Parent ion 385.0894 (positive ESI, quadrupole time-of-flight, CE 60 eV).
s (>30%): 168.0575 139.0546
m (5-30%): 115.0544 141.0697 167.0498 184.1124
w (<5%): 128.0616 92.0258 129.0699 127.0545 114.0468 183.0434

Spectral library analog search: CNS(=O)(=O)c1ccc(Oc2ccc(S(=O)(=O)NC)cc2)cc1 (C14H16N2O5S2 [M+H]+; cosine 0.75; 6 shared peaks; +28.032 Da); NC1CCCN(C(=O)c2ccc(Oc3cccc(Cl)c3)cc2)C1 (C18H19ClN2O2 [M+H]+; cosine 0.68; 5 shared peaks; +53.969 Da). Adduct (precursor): [M+H]+. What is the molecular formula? C16H20N2O5S2. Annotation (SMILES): CN(C)S(=O)(=O)c1ccc(Oc2ccc(S(=O)(=O)N(C)C)cc2)cc1.
